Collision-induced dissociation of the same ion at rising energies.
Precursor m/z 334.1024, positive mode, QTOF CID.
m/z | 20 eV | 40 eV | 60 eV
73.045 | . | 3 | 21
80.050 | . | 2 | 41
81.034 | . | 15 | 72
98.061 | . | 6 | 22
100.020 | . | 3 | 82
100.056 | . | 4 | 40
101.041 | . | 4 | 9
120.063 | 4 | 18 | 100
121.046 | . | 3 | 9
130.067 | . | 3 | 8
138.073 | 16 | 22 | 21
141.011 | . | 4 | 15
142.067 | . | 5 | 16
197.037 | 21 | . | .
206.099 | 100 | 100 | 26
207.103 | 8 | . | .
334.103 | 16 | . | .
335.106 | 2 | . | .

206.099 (C9H14F2NO2+) is most intense at low collision energy but is overtaken by 120.063 (C5H8F2N+) at high collision energy.
1. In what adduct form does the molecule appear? [M+H]+
2. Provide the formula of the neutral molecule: C15H18ClF2NO3
3. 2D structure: O=C(CCCOc1ccccc1Cl)N1CC(F)(F)CC1CO
